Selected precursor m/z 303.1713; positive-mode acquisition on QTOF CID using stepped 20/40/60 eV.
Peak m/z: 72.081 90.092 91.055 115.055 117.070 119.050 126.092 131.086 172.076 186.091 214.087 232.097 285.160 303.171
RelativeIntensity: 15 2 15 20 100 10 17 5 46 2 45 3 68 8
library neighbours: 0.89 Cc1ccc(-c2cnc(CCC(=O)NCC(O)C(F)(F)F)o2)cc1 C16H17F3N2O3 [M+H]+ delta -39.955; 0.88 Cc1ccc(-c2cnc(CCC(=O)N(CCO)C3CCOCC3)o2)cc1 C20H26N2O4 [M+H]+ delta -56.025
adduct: [M+H]+
neutral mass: 302.1630
formula: C17H22N2O3
fragments: 285.160 C17H21N2O2+, 214.087 C13H12NO2+, 172.076 C11H10NO+
groups: amide, alcohol, benzene ring
smiles: CC(CO)N(C)C(=O)CCc1ncc(-c2ccc(C)cc2)o1
name: N-(1-hydroxypropan-2-yl)-N-methyl-3-[5-(4-methylphenyl)-1,3-oxazol-2-yl]propanamide
